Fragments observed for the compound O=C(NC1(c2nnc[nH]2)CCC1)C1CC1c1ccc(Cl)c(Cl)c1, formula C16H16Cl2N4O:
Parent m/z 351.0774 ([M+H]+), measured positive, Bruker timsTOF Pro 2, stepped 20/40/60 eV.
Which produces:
(78.034, 80) (95.061, 64) (107.048, 64) (115.055, 88) (122.072, 999) (139.098, 119) (149.016, 37) (150.024, 32) (178.019, 254) (212.988, 35) (351.079, 87)
